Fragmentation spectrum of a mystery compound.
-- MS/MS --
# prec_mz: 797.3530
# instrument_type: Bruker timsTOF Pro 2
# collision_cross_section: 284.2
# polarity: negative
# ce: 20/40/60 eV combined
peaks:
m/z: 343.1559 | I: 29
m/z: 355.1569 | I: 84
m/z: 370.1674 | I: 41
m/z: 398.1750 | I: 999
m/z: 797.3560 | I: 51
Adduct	[2M-H]-
Formula	C22H21N7O
Smiles	O=C(Nc1ccc(Cc2nnn[nH]2)cc1)C1CCn2c(cnc2-c2ccccc2)C1
